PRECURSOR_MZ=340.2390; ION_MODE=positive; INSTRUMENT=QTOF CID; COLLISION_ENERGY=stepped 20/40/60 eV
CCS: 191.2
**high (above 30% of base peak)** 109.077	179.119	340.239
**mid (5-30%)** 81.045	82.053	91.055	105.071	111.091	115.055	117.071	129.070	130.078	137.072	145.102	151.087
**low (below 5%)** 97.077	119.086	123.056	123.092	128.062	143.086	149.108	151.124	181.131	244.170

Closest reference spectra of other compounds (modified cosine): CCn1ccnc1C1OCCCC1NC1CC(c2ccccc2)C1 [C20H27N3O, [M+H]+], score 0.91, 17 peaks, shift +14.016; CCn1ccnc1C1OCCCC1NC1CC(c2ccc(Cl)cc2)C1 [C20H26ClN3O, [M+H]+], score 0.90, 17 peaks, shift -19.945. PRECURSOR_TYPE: [M+H]+. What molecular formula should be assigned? C21H29N3O. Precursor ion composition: C21H30N3O+. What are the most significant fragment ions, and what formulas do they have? 179.119 C10H15N2O+, 145.102 C11H13+, 109.077 C6H9N2+. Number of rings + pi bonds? 9. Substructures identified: secondary amine; benzene ring; imidazole. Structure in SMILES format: C1(NC2CCCOC2c2nccn2CC)CC(c2cccc(C)c2)C1.
